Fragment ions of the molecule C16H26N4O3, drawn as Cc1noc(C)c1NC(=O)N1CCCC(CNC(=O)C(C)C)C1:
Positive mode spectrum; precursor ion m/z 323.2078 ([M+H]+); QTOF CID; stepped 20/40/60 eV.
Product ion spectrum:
141.103 [100][C7H13N2O+] 211.145 [28][C11H19N2O2+] 185.166 [14][C10H21N2O+] 323.208 [7][C16H27N4O3+] 98.097 [6][C6H12N+] 96.082 [6][C6H10N+] 280.202 [4] 72.081 [3][C4H10N+]
